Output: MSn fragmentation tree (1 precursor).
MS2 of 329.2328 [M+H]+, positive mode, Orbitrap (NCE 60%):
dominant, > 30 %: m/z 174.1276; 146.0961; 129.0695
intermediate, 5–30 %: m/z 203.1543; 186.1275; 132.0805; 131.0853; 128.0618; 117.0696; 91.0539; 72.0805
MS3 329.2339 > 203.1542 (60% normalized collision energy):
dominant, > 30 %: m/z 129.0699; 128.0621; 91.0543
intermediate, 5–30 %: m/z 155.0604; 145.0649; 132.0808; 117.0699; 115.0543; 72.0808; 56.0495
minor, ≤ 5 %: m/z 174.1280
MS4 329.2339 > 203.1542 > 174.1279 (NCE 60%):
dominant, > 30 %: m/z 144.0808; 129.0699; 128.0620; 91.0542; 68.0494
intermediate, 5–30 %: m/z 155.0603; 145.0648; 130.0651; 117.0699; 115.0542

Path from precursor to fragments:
C19H29N4O+ -(C6H10N2O)-> C13H19N2+ -(CH3N)-> C12H16N+
{"formula": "C19H28N4O", "smiles": "CC(c1nc(C(C)(C)C)no1)N1CC(CN)C(c2ccccc2)C1"}
